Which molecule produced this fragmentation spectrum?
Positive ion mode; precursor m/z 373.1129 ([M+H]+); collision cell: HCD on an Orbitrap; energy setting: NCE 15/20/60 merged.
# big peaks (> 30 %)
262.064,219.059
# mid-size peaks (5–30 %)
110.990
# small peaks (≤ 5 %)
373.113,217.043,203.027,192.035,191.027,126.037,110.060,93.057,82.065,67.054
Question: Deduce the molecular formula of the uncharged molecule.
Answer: C18H17FN4O2S
Question: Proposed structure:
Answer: O=C(Nc1ccc(F)cc1)N1CCC(c2nnc(-c3ccco3)s2)CC1
